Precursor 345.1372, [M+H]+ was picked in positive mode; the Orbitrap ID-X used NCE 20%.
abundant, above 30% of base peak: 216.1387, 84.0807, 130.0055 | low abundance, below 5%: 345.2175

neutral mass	344.1292
formula	C19H21ClN2O2
fragments	216.1387 C14H18NO+; 130.0055 C5H5ClNO+; 84.0807 C5H10N+
groups	amide, benzene ring, pyridine, piperidine, aryl chloride
smiles	O=C(CCc1ccccc1)N1CCC(Oc2ccncc2Cl)CC1
